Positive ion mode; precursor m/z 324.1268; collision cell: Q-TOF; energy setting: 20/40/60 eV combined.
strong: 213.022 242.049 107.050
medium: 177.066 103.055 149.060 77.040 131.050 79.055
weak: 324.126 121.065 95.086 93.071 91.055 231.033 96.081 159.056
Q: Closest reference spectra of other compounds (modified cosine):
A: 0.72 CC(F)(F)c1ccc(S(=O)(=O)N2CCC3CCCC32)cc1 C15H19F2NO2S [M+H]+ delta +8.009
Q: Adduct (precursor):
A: [M+H]+
Q: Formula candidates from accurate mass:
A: C9H21N7O2S2 (-0.9 ppm), C16H21NO4S (+1.2 ppm), C12H20F2N3O3P (-4.7 ppm), C12H21NO9 (-6.5 ppm), C12H23ClN3O3P (+9.2 ppm); 45 CHNOPSFCl formulas within 10 ppm
Q: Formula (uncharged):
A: C16H21NO4S
Q: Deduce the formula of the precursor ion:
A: C16H22NO4S+
Q: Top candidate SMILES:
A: CC1=C(C)CN(S(=O)(=O)c2ccc(CCC(=O)O)cc2)CC1
